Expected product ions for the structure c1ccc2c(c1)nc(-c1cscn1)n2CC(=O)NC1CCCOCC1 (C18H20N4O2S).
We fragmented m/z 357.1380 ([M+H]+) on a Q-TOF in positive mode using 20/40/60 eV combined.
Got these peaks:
dominant: 357.139; 214.044 | intermediate: 242.039; 202.045; 187.033 | minor: 259.066; 170.072; 129.046
